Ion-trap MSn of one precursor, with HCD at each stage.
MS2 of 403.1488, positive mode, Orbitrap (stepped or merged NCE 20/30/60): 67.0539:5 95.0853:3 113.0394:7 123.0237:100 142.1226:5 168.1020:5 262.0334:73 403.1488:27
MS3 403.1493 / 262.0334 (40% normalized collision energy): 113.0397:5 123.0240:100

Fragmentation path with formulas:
C21H24FN2O3S+, minus C8H15NO gives C13H9FNO2S+
Precursor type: [M+H]+
Neutral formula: C21H23FN2O3S
Please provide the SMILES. Cc1cc(NC(=O)c2cccc(F)c2)sc1C(=O)N1CC(C2CCOCC2)C1
